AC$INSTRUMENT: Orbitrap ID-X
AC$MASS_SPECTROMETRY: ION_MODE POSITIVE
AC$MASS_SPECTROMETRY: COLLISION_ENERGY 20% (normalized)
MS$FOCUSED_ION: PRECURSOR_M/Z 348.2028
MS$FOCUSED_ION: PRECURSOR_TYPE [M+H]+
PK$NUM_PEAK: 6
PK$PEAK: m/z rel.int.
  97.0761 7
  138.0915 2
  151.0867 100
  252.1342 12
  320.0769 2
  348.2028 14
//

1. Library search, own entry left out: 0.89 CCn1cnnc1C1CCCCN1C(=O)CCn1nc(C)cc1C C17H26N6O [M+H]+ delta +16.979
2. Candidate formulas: C17H25N5O3 (-0.6 ppm), C13H29F3N3O2P (+1.7 ppm), C17H28ClF2N3 (+4.4 ppm); 13 CHNOPSFCl formulas within 5 ppm
3. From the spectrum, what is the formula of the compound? C17H25N5O3
4. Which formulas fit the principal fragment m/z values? 252.1342 C12H18N3O3+, 151.0867 C8H11N2O+, 97.0761 C5H9N2+
5. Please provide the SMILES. Cc1cc(C)n(CCC(=O)N2CCCC(OCc3nc(C)no3)C2)n1
6. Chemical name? 3-(3,5-DIMETHYL-1H-PYRAZOL-1-YL)-1-{3-[(3-METHYL-1,2,4-OXADIAZOL-5-YL)METHOXY]PIPERIDIN-1-YL}PROPAN-1-ONE
